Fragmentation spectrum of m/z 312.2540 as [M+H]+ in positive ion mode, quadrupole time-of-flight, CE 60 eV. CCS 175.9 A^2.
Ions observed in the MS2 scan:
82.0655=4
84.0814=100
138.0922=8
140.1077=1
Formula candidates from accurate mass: C18H33NO3 (+2.2 ppm), C11H30FN7O2 (+7.1 ppm), C13H31F2N5O (-9.5 ppm); 4 CHNOPSFCl formulas within 10 ppm. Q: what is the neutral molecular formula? C18H33NO3. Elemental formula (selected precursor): C18H34NO3+. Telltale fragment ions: 84.0814 = tetrahydropyridinium (piperidine type). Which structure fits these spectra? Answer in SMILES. CCCC(CCC)C(=O)N1CCC(OCC2CCCO2)CC1.
